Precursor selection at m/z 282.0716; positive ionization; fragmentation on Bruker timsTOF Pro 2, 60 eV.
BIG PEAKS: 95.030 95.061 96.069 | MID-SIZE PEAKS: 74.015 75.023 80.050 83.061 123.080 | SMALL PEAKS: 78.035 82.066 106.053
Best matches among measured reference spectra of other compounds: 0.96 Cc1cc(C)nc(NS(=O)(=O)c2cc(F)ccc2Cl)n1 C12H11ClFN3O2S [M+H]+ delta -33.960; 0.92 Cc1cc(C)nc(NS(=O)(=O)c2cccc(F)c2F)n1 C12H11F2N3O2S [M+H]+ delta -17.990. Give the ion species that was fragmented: [M+H]+. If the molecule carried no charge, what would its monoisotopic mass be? 281.0634. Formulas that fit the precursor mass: C10H6F3N7 (+2.3 ppm), C12H12FN3O2S (+3.2 ppm), C7H12F5N3OS (+7.8 ppm); 40 CHNOPSFCl formulas within 10 ppm. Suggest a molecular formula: C12H12FN3O2S. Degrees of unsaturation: 8. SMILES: Cc1cc(C)nc(NS(=O)(=O)c2cccc(F)c2)n1. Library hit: N-(4,6-dimethylpyrimidin-2-yl)-3-fluorobenzene-1-sulfonamide.
